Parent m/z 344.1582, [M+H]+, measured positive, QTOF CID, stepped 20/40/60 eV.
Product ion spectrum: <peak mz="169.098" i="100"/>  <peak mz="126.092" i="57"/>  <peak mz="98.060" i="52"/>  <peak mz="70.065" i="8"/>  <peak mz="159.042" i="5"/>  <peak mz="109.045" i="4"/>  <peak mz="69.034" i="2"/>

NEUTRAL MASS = 343.1508
FRAGMENTS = 169.098 C8H13N2O2+, 126.092 C7H12NO+, 98.060 C5H8NO+
FORMULA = C16H20F3N3O2
SMILES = O=C(NCCCN1CCCC1=O)NC(c1ccccc1)C(F)(F)F
NAME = 3-[3-(2-oxopyrrolidin-1-yl)propyl]-1-(2,2,2-trifluoro-1-phenylethyl)urea
